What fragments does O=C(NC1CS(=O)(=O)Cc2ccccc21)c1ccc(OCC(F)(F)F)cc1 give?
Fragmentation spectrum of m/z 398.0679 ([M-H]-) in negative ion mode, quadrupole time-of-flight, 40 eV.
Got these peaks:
major: 220.0775, 217.0472, 179.0163, 175.0373, 134.0365, 115.0559, 106.0415. moderate: 221.0888, 160.0440, 160.0341, 158.0638, 130.0636, 120.0202, 92.0258. minor: 217.0864.
